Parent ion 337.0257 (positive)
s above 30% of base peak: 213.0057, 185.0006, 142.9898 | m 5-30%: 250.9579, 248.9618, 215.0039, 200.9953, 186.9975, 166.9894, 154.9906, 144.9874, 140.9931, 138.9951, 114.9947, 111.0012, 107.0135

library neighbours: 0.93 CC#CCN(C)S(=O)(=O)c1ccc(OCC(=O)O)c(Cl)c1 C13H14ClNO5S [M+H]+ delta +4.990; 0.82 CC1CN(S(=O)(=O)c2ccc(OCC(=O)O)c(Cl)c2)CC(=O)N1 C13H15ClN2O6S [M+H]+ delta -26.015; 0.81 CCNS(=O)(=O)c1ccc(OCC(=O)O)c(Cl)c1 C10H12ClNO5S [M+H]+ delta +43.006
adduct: [M+H]+
formula: C11H13ClN2O6S
fragments: 248.9618 C8H6ClO5S+, 185.0006 C8H6ClO3+, 138.9951 C7H4ClO+
smiles: CN(CC(N)=O)S(=O)(=O)c1ccc(OCC(=O)O)c(Cl)c1
instrument: Bruker timsTOF Pro 2
collision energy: 40 eV
ccs: 170.2
